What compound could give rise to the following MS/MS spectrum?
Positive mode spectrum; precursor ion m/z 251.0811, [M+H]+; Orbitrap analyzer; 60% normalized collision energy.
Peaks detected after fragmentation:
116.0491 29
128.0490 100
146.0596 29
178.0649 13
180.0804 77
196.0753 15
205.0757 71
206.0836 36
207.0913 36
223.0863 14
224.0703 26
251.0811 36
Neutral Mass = 250.0742
Fragments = 223.0863 C14H11N2O+; 207.0913 C14H11N2+; 206.0836 C14H10N2+; 205.0757 C14H9N2+; 146.0596 C9H8NO+; 128.0490 C9H6N+
Formula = C15H10N2O2
Rdbe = 12
Groups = carboxylic acid, benzene ring, pyridine
Smiles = O=C(O)c1cc(-c2cccnc2)nc2ccccc12
